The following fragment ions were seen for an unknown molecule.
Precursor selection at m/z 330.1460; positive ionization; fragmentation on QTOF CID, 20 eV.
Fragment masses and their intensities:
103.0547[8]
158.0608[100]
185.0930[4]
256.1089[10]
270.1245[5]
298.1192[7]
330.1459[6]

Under [M+H]+, neutral M equals 330.1460 - 1.0073 = 329.1387 Da.
Candidates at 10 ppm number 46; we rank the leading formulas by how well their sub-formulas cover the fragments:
C10H19N9O2S +1.5 ppm, 100%
C17H19N3O4 +3.5 ppm, 100%
C11H20N7O3P +6.7 ppm, 100%
Rather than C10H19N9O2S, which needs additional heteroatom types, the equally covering C17H19N3O4 is selected (+3.5 ppm, RDBE 10).
Consistent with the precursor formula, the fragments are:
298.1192 C16H16N3O3+, loss of methanol (CH4O)
270.1245 C15H16N3O2+, loss of C2H4O2
256.1089 C14H14N3O2+, loss of C3H6O2 (methyl acetate or propionic acid)
185.0930 C8H13N2O3+, loss of C9H7NO
158.0608 C10H8NO+, loss of C7H12N2O3
Observed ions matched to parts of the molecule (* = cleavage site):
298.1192 *C(=O)CC1C(=O)NCCN1Cc1ncc(-c2ccccc2)o1
270.1245 *CC1C(=O)NCCN1Cc1ncc(-c2ccccc2)o1
256.1089 *C1C(=O)NCCN1Cc1ncc(-c2ccccc2)o1
185.0930 *CN1CCNC(=O)C1CC(=O)OC
Answer: C17H19N3O4, N1(Cc2ncc(-c3ccccc3)o2)CCNC(=O)C1CC(=O)OC
